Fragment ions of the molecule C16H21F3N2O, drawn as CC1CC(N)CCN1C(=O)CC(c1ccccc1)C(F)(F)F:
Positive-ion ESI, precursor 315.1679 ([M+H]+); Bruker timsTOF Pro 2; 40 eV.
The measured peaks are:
#mass/charge	Rel. Int.	annotation
98.097	100.0	C6H12N+
109.045	48.6
173.058	42.7	C9H8F3+
153.052	5.7
69.070	4.4	C5H9+
81.070	3.3	C6H9+
70.065	2.6	C4H8N+
